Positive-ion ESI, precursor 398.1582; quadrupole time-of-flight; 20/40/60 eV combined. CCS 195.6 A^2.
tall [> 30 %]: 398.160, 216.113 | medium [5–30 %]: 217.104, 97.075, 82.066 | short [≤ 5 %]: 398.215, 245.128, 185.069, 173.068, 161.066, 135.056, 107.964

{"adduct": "[M+Na]+", "formula": "C21H21N5O2", "smiles": "Cc1ccc(-c2noc(CN3CCN(c4nc5ccccc5o4)CC3)n2)cc1", "name": "2-(4-{[3-(4-methylphenyl)-1,2,4-oxadiazol-5-yl]methyl}piperazin-1-yl)-1,3-benzoxazole"}
